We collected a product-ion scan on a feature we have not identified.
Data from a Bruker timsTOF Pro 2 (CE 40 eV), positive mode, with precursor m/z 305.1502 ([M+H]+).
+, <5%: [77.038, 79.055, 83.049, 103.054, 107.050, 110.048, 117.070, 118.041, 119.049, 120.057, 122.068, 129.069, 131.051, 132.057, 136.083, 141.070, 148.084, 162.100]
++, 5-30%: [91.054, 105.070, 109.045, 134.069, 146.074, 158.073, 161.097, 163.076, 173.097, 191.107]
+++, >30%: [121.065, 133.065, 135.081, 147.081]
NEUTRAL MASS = 304.1423
FORMULA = C16H20N2O4
RDBE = 8
GROUPS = methoxy; benzene ring
SMILES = COCc1noc(C2(c3ccc(OC)cc3)CCOCC2)n1
